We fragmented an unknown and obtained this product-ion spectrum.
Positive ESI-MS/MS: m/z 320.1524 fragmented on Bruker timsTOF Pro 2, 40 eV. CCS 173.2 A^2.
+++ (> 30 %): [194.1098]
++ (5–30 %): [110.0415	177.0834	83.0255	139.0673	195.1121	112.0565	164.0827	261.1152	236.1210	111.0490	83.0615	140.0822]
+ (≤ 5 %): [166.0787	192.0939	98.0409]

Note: [M+H]+ assumed; M = 320.1524 - 1.0073 = 319.1451 Da.
Candidates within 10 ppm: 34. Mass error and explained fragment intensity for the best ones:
C15H18FN5O2 +2.1 ppm, 100%
C10H21N7O3S +7.7 ppm, 95%
C13H17F4N5 +9.8 ppm, 91%
Anyone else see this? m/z 112.0565 fits C6H7FN+ from C15H18FN5O2 but nothing from C10H21N7O3S.
The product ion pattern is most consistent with C15H18FN5O2 (mass error +2.1 ppm, RDBE 9).
Proposed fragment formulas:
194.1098 C10H13FN3+, loss of C5H6N2O2
177.0834 C10H10FN2+, loss of C5H9N3O2
139.0673 C7H8FN2+, loss of C8H11N3O2
112.0565 C6H7FN+, loss of C9H12N4O2
110.0415 C6H5FN+, loss of C9H14N4O2
Assign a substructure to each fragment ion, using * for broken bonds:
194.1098 *NC1(*)CCN(Cc2ccncc2F)C1
177.0834 *C1(*)CCN(Cc2ccncc2F)C1
112.0565 *Cc1ccncc1F
110.0415 *Cc1ccncc1F
Record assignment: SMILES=c1nccc(CN2CCC(NC(C)=O)(c3nc(C)no3)C2)c1F; formula=C15H18FN5O2
